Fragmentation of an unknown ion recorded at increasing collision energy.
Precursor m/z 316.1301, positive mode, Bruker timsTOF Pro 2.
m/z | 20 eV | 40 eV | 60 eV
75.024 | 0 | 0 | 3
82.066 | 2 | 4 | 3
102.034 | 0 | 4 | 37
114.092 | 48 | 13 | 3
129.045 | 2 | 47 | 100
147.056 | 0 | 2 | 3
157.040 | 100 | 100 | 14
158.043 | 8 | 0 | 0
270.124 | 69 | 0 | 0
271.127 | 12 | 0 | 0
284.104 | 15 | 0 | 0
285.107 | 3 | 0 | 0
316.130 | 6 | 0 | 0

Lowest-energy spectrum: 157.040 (C9H5N2O+) on top. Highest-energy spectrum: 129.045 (C8H5N2+) on top.
1. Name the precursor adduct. [M+H]+
2. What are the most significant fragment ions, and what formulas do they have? 284.104 C15H14N3O3+, 270.124 C15H16N3O2+, 157.040 C9H5N2O+, 129.045 C8H5N2+, 114.092 C6H12NO+, 102.034 C7H4N+
3. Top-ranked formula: C16H17N3O4
4. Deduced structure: O(C)CC1(C(=O)O)CCCN1C(=O)c1cccc2nccnc12
